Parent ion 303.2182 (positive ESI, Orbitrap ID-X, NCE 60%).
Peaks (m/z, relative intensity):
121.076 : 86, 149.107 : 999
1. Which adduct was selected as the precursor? [M+H]+
2. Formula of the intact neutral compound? C17H26N4O
3. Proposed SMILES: Cn1nc2c(c1CN1CCN(C(=O)C3CC3)CC1)CCCC2
